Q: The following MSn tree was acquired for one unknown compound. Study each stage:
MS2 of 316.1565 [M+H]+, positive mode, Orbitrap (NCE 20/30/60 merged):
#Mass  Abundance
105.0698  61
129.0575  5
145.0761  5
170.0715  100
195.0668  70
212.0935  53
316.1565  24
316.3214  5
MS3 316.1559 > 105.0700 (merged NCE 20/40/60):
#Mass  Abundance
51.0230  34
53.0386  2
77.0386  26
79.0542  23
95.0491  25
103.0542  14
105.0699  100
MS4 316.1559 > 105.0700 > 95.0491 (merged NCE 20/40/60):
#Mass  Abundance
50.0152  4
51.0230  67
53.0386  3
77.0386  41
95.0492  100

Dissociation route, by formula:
C19H18N5+ -(C11H9N5)-> C8H9+
- From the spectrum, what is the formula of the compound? C19H17N5
- Deduced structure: CC(N=C(NC#N)Nc1cccc2ncccc12)c1ccccc1
